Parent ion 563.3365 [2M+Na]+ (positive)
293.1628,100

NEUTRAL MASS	270.1732
FORMULA	C17H22N2O
FRAGMENTS	293.1628 C17H22N2NaO+
RDBE	8
INSTRUMENT	Bruker timsTOF Pro 2
COLLISION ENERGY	20 eV
CCS	239.4
